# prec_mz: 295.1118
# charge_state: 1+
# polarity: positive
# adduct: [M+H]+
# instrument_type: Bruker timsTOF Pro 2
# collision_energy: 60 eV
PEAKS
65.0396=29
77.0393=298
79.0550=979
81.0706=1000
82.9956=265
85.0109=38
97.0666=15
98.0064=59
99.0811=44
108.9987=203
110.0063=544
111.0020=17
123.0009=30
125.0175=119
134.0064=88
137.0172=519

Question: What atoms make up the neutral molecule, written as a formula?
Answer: C14H18N2O3S
Question: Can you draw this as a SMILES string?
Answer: CC(OCC1CCCCO1)c1nc(-c2ccsc2)no1
